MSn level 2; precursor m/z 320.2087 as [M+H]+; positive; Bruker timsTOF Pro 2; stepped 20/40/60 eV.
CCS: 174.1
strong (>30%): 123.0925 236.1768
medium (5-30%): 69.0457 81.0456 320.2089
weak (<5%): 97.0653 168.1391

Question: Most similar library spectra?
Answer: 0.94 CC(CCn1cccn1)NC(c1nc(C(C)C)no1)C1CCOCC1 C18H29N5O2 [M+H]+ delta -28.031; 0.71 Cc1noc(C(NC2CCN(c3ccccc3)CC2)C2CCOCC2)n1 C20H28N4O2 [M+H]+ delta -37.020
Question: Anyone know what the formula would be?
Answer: C16H25N5O2
Question: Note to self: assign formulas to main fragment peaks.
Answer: 236.1768 C13H22N3O+; 168.1391 C10H18NO+; 123.0925 C7H11N2+; 81.0456 C4H5N2+; 69.0457 C3H5N2+
Question: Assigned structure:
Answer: Cc1noc(C(NC(C)CCn2cccn2)C2CCOCC2)n1
